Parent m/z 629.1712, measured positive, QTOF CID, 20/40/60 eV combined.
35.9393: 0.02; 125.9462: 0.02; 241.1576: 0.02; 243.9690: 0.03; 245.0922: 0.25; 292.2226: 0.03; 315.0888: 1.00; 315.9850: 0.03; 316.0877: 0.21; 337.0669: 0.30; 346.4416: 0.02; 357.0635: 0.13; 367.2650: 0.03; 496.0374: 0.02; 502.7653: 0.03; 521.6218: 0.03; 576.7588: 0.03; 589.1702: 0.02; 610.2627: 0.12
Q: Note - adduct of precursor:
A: [2M+H]+
Q: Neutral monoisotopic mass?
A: 314.0815
Q: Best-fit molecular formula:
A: C15H11FN4O3
Q: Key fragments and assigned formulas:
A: 315.0888 C15H12FN4O3+
